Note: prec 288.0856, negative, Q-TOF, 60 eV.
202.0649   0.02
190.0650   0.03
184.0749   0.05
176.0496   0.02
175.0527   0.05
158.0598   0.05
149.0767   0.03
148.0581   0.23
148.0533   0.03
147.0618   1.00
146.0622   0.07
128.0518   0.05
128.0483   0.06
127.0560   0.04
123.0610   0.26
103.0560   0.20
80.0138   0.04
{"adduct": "[M-H]-", "candidate_formulas": "C13H14F3NO3 (+1.0 ppm), C19H15NS (+1.2 ppm), C13H17F2NO2S (-6.7 ppm); 37 CHNOPSFCl formulas within 10 ppm", "formula": "C13H14F3NO3", "precursor_ion": "C13H13F3NO3-", "fragments": "158.0598 C10H8NO-; 123.0610 C8H8F-", "smiles": "Cc1cc(C(=O)NC(CC(F)F)C(=O)O)cc(C)c1F"}
